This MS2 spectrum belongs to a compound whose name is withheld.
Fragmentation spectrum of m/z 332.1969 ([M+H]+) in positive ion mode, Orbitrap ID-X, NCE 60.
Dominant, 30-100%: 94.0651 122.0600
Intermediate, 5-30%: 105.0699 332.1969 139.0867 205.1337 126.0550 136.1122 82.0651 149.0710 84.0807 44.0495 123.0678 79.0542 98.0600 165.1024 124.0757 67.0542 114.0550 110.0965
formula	C18H25N3O3
smiles	CN1CC2(CC3CCC(C2)N3Cc2ccn(C)c(=O)c2)OCC1=O
